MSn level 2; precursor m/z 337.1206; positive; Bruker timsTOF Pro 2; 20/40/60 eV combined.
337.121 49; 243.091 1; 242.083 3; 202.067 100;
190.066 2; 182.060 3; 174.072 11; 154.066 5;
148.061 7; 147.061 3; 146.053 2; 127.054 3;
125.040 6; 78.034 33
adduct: [M+H]+
candidate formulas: C17H13FN6O (-0.5 ppm), C14H22FO6P (-1.4 ppm), C15H18FN4O2P (-5.4 ppm); 77 CHNOPSFCl formulas within 10 ppm
formula: C17H13FN6O
name: N-{[3-fluoro-4-(pyridin-3-yloxy)phenyl]methyl}-7H-purin-6-amine
smiles: Fc1cc(CNc2ncnc3nc[nH]c23)ccc1Oc1cccnc1
